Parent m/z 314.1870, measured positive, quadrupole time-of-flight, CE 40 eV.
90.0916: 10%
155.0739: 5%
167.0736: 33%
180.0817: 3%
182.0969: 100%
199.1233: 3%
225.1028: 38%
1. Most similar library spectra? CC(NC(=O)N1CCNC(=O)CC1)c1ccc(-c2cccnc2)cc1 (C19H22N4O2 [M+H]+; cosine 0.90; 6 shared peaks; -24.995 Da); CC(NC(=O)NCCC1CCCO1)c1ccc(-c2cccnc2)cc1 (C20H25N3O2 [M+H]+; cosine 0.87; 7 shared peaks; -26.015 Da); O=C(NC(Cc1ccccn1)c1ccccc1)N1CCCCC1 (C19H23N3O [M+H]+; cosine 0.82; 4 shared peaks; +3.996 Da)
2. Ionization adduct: [M+H]+
3. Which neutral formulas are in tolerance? C18H23N3O2 (+2.2 ppm), C8H24FN9OS (-3.6 ppm), C11H20FN9O (+7.1 ppm); 25 CHNOPSFCl formulas within 10 ppm
4. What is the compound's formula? C18H23N3O2
5. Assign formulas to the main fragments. 225.1028 C14H13N2O+, 182.0969 C13H12N+, 167.0736 C12H9N+, 155.0739 C11H9N+, 90.0916 C4H12NO+
6. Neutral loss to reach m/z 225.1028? C4H11NO
7. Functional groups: alcohol; urea; benzene ring; pyridine
8. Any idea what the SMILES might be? CCC(CO)NC(=O)NC(C)c1ccc(-c2cccnc2)cc1
